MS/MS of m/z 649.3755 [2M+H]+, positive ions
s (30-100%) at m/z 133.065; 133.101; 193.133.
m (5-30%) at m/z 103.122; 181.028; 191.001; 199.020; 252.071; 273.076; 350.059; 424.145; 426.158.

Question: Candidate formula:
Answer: C20H24N2O2
Question: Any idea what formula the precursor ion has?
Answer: C40H49N4O4+
Question: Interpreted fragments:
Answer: 133.101 C10H13+; 133.065 C9H9O+
Question: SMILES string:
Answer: Cc1ccc(CCNC(=O)NC2c3ccccc3CC2O)c(C)c1
Question: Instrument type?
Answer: Bruker timsTOF Pro 2
Question: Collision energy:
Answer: 60 eV
Question: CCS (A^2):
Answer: 243.8
